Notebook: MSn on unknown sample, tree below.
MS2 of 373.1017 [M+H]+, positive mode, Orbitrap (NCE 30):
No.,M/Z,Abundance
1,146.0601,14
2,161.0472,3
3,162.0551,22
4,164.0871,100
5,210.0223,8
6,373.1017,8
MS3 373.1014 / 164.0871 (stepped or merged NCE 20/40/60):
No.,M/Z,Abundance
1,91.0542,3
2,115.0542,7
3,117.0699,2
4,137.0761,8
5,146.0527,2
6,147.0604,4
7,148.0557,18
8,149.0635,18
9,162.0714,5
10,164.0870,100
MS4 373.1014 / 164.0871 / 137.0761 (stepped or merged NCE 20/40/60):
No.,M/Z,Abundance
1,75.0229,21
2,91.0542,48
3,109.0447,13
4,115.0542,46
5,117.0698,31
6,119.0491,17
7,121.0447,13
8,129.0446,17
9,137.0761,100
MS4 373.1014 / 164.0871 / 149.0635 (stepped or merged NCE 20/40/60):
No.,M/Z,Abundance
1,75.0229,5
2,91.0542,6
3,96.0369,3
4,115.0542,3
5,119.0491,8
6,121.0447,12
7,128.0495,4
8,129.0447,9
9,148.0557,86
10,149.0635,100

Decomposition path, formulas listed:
C19H18FN2O3S+, minus C9H7NO3S gives C10H11FN+, minus CHN gives C9H10F+
C19H18FN2O3S+, minus C9H7NO3S gives C10H11FN+, minus CH3 gives C9H8FN+
1. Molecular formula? C19H17FN2O3S
2. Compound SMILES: Cc1cc(F)cc2c1CN(S(=O)(=O)c1ccc3[nH]c(=O)ccc3c1)CC2
